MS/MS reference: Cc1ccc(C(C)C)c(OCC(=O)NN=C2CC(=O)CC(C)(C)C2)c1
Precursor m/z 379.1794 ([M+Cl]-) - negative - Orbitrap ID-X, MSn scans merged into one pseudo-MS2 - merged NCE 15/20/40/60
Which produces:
strong (>30%): 149.0966 [C10H13O-] 343.2025 [C20H27N2O3-]
medium (5-30%): 44.9980 118.9663 123.0809 [C8H11O-] 137.0965 [C9H13O-] 146.9610
weak (<5%): 90.9713 107.0495
